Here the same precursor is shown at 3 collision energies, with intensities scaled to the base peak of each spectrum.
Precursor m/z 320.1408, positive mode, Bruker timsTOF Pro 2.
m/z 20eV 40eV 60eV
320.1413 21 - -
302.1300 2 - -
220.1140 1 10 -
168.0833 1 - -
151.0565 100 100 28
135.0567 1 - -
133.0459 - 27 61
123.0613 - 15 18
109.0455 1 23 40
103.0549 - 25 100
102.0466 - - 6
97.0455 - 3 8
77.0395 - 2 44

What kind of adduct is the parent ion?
[M+H]+
Which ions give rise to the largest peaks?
220.1140 C13H15FNO+; 151.0565 C9H8FO+; 133.0459 C9H6F+; 123.0613 C8H8F+; 109.0455 C7H6F+
What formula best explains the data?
C16H18FN3O3
What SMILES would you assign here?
CCc1ccc(F)cc1C(=O)NC1COCC1Oc1cn[nH]c1
